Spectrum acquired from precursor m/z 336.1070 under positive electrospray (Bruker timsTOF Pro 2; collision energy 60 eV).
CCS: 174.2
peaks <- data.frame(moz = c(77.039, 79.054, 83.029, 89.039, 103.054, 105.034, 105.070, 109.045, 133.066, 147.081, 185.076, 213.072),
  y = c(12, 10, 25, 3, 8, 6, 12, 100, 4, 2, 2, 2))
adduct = [M+H]+
precursor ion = C17H19FNO3S+
formula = C17H18FNO3S
smiles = CN(Cc1cccc(F)c1)S(=O)(=O)c1ccc2c(c1)CCCO2
name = N-[(3-fluorophenyl)methyl]-N-methyl-3,4-dihydro-2H-1-benzopyran-6-sulfonamide
